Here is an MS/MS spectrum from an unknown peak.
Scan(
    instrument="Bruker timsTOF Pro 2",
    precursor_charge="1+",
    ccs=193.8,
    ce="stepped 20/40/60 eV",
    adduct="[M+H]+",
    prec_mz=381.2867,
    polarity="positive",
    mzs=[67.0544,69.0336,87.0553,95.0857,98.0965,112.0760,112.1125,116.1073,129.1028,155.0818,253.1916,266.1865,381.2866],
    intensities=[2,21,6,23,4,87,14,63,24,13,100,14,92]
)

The [M+H]+ assignment implies a neutral mass of 381.2867 - 1.0073 = 380.2794 Da.
Elemental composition C20H36N4O3 (+1.8 ppm, RDBE 5), picked from 20 formulas within 10 ppm.
Top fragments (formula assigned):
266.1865 C14H24N3O2+, loss of C6H13NO
253.1916 C14H25N2O2+, loss of C6H12N2O
129.1028 C6H13N2O+, loss of C14H24N2O2
116.1073 C6H14NO+, loss of C14H23N3O2
112.0760 C6H10NO+, loss of C14H27N3O2
95.0857 C7H11+, loss of C13H26N4O3
69.0336 C4H5O+, loss of C16H32N4O2
Fragment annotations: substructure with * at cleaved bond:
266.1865 *C1(CNC(=O)NCCNC(=O)C2CC2)CCCCC1
253.1916 *C(=O)NCC1(N2CCOC(C)(C)C2)CCCCC1
129.1028 *NCCNC(=O)C1CC1
116.1073 *N1CCOC(C)(C)C1
Record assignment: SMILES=CC1(C)CN(C2(CNC(=O)NCCNC(=O)C3CC3)CCCCC2)CCO1; formula=C20H36N4O3
